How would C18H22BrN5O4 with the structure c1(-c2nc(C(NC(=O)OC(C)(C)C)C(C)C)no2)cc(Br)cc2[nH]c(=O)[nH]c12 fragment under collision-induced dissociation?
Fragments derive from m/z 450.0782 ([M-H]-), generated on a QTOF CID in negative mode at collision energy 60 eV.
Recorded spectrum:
[209.9434, 100];
[78.9186, 97];
[234.9391, 86];
[235.9460, 66];
[278.9516, 42];
[277.9433, 33];
[236.9302, 26];
[156.0191, 23];
[210.9522, 22];
[277.9505, 17];
[127.0180, 16];
[157.0278, 8];
[155.0122, 8];
[208.9375, 6];
[278.9604, 5];
[130.0167, 5]
Ion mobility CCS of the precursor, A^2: 208.2
